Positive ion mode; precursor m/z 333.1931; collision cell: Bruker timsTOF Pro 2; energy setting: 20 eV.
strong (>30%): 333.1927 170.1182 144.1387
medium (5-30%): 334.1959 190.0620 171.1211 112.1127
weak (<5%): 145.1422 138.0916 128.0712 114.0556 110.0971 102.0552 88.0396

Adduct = [M+H]+
Formula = C17H24N4O3
Fragments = 190.0620 C9H8N3O2+, 170.1182 C9H16NO2+, 144.1387 C8H18NO+, 112.1127 C7H14N+
Rdbe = 8
Smiles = COCC1(C)CCN(C(=O)Nc2cn(C)nc2-c2ccco2)CC1
Name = N-[3-(furan-2-yl)-1-methyl-1H-pyrazol-4-yl]-4-(methoxymethyl)-4-methylpiperidine-1-carboxamide
